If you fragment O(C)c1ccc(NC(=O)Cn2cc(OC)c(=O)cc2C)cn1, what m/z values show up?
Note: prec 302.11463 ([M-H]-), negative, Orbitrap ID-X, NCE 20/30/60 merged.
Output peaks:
108.03228:34 123.03194:86 123.05573:24 138.05530:25 163.02683:11 178.05015:100 214.06133:20 229.08456:25 244.10830:33 302.11478:13
